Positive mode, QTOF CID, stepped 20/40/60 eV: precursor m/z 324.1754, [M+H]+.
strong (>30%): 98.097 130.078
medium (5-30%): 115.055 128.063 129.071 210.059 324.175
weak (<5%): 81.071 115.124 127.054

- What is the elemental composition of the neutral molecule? C16H25N3O2S
- Tentative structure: NS(=O)(=O)c1ccc2c(c1)C(NC1CCCCNC1)CCC2
